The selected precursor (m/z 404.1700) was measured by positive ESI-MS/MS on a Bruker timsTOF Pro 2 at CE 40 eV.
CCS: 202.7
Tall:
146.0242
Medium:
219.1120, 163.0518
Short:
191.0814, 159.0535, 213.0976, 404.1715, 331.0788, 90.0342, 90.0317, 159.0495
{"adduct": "[M+Na]+", "formula": "C20H23N5O3", "precursor_ion": "C20H23N5NaO3+", "fragments": "219.1120 C12H15N2O2+, 191.0814 C10H11N2O2+, 146.0242 C8H4NO2+", "rdbe": "12", "smiles": "c1cccc(NC(=O)c2cc(Cn3cc(C)cn3)on2)c1C(=O)N(CC)CC"}
